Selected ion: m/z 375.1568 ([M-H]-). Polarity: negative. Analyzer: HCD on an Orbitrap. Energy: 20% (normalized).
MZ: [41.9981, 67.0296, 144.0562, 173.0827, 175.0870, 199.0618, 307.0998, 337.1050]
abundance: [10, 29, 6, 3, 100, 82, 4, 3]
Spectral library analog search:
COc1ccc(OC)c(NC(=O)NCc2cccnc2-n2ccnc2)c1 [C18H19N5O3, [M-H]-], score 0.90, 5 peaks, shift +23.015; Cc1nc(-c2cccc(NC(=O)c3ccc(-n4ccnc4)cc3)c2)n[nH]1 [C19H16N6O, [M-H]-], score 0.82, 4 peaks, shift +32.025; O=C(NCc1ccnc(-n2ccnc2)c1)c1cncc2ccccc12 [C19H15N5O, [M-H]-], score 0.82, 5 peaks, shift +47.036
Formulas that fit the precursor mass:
C20H20N6O2 (-1.9 ppm), C13H25F4N4O2P (-2.8 ppm), C20H22F6 (+4.0 ppm); 51 CHNOPSFCl formulas within 5 ppm
Q: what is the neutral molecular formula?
C20H20N6O2
Are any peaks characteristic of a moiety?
41.9981 = cyanate
Suggested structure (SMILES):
c1cncn1-c1ncccc1CNC(=O)Nc1cccc(C(=O)NC2CC2)c1
